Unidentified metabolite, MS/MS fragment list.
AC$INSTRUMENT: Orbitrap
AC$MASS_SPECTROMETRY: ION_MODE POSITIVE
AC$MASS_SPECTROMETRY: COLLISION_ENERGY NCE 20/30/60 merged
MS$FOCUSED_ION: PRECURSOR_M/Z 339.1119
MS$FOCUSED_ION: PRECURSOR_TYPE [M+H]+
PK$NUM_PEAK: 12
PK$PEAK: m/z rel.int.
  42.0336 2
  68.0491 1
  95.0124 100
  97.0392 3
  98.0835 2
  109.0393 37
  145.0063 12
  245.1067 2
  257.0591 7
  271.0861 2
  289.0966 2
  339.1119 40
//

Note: [M+H]+ assumed; M = 339.1119 - 1.0073 = 338.1046 Da.
5 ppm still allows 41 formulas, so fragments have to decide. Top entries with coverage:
C13H20ClFN2O5 +0.4 ppm, 100%
C14H18N4O4S -0.7 ppm, 100%
C12H20FN2O6P +1.0 ppm, 100%
Fragment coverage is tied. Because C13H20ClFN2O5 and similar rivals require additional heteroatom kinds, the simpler C14H18N4O4S is chosen (-0.7 ppm; RDBE 8).
Peak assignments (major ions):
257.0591 C10H13N2O4S+, loss of C4H6N2
145.0063 C4H5N2O2S+, loss of C10H14N2O2
95.0124 C5H3O2+, loss of C9H16N4O2S
Annotation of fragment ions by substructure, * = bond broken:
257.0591 *S(=O)(=O)N1CCCN(C(=O)c2ccco2)CC1
145.0063 *S(=O)(=O)c1cnn(C)c1
95.0124 *C(=O)c1ccco1
Solution: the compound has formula C14H18N4O4S and SMILES C(=O)(c1ccco1)N1CCCN(S(=O)(=O)c2cnn(C)c2)CC1.
